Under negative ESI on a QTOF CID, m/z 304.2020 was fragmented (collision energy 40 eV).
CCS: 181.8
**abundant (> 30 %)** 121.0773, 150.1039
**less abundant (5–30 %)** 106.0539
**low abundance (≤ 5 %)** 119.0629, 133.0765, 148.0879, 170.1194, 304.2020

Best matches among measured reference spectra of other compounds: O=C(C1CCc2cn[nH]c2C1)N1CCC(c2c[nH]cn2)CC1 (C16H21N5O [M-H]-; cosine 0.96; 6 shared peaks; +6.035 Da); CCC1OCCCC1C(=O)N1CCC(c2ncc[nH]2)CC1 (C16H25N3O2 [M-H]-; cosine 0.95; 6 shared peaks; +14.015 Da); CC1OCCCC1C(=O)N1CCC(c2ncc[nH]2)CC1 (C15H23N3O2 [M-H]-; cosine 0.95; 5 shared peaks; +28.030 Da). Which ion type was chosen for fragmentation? [M-H]-. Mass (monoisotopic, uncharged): 305.2103. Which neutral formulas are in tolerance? C12H28ClN7 (-0.6 ppm), C17H27N3O2 (-3.4 ppm), C15H32NO3P (-8.9 ppm); 10 CHNOPSFCl formulas within 10 ppm. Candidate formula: C17H27N3O2. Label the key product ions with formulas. 170.1194 C9H16NO2-, 150.1039 C8H12N3-, 121.0773 C7H9N2-, 106.0539 C6H6N2-. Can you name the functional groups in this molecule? amide, piperidine, imidazole. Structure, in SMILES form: C1(C(C)C)OCCCC1C(=O)N1CCC(c2ncc[nH]2)CC1.
